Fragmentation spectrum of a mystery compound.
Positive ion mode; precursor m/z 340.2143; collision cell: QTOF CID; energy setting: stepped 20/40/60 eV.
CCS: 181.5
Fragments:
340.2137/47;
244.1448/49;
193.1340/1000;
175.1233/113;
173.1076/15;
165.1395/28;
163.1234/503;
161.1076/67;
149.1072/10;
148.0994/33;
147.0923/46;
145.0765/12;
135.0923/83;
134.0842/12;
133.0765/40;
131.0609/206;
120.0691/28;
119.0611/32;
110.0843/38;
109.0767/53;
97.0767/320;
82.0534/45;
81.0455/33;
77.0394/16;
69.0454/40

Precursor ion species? [M+H]+
Neutral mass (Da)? 339.2059
Which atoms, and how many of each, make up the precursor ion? C19H26N5O+
Write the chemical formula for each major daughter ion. 193.1340 C11H17N2O+, 175.1233 C11H15N2+, 163.1234 C10H15N2+, 131.0609 C8H7N2+, 97.0767 C5H9N2+
Note: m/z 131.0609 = C8H7N2+
The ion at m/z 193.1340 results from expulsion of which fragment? C8H9N3
What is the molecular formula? C19H25N5O
Ring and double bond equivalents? 10
Functional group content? secondary amine; benzene ring; imidazole; pyrazole
SMILES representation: CCn1ccnc1C(NCc1ccc2cn[nH]c2c1)C1CCOCC1
Common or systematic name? [(1-ethyl-1H-imidazol-2-yl)(oxan-4-yl)methyl][(1H-indazol-6-yl)methyl]amine
